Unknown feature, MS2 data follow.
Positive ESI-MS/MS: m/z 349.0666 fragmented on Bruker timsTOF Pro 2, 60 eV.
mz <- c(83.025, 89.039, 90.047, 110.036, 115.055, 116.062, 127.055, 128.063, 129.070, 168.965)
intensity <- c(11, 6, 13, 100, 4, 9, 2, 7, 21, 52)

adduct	[M+H]+
formula	C15H17BrN4O
smiles	C1(Cc2ccc(Br)cc2)CCCN1C(=O)c1ncn(C)n1
